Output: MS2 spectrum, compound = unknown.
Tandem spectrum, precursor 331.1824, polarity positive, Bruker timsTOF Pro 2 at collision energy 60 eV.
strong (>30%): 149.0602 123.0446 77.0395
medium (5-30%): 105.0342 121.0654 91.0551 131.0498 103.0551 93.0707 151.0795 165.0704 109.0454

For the [M+H]+ case the neutral comes to 331.1824 - 1.0073 = 330.1751 Da.
40 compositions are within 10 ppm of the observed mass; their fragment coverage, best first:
C19H23FN2O2 +2.3 ppm, 100%
C20H27O2P +0.8 ppm, 96%
C16H24F2N2O3 -1.1 ppm, 95%
Annotation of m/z 151.0795 as C9H10FN+ requires C19H23FN2O2; C20H27O2P cannot supply it.
Record: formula C19H23FN2O2; mass accuracy +2.3 ppm; RDBE 9; chosen by fragment support.
The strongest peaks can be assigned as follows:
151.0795 C9H10FN+, loss of C10H14NO2
149.0602 C9H9O2+, loss of C10H15FN2
123.0446 C7H7O2+, loss of C12H17FN2
109.0454 C7H6F+, loss of C12H18N2O2; fluorobenzyl
Rough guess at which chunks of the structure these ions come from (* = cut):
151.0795 *C(c1cccc(F)c1)N(C)C
149.0602 *Cc1ccc2c(c1)OCCO2
109.0454 *C(*)c1cccc(F)c1
Spectrum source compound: c1(F)cccc(C(CNCc2ccc3c(c2)OCCO3)N(C)C)c1, C19H23FN2O2.
